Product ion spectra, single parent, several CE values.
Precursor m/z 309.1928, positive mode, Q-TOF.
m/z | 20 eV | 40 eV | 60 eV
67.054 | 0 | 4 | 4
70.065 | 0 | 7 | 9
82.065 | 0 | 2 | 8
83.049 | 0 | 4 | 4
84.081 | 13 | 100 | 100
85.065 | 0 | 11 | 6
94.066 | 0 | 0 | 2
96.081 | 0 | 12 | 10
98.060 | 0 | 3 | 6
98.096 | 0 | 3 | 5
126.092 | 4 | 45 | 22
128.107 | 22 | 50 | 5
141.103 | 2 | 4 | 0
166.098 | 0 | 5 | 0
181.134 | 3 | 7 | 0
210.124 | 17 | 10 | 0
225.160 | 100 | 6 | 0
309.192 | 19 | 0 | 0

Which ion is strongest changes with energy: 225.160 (C12H21N2O2+) at the low end, 84.081 (C5H10N+) at the high end.
1. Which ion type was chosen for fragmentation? [M+H]+
2. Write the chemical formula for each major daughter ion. 225.160 C12H21N2O2+; 210.124 C10H16N3O2+; 128.107 C7H14NO+; 126.092 C7H12NO+; 96.081 C6H10N+; 85.065 C5H9O+; 84.081 C5H10N+
3. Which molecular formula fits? C15H24N4O3
4. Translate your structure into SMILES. Cc1nc(CN(CC(=O)N2CCCC2)CC2CCCO2)no1
